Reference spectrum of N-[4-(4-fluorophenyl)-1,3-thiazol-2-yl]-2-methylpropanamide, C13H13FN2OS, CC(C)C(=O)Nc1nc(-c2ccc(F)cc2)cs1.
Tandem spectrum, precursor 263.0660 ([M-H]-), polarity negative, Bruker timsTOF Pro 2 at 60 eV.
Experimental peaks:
68.001 | 21
70.983 | 13
111.056 | 100
151.002 | 64
159.035 | 2
175.997 | 4
191.008 | 71
192.016 | 12
Ion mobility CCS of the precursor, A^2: 161.6
